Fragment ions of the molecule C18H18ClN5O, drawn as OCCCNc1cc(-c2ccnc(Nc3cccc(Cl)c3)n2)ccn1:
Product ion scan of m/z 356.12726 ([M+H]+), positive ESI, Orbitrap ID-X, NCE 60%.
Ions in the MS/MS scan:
[130.05236,0.13]; [131.06008,0.05]; [146.07110,0.06]; [220.08697,0.08]; [241.03999,0.05]; [245.08199,0.21]; [246.08986,0.48]; [247.09741,0.06]; [254.04768,0.07]; [262.10875,0.05]; [274.10888,0.06]; [281.05886,0.50]; [283.07430,0.12]; [296.06973,0.52]; [298.08527,0.42]; [308.06930,0.06]; [309.07825,0.05]; [310.08522,1.00]; [322.08513,0.07]; [338.11628,0.09]
